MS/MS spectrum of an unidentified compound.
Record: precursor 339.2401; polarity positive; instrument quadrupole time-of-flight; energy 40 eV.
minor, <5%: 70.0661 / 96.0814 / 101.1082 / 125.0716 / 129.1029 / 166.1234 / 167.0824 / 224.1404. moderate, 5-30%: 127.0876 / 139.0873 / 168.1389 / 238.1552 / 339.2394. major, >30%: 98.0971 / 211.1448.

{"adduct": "[M+H]+", "formula": "C17H30N4O3", "name": "4-methyl-3-oxo-N-{1-[(oxolan-3-yl)methyl]piperidin-4-yl}-1,4-diazepane-1-carboxamide", "smiles": "N1(CC2CCOC2)CCC(NC(=O)N2CCCN(C)C(=O)C2)CC1"}
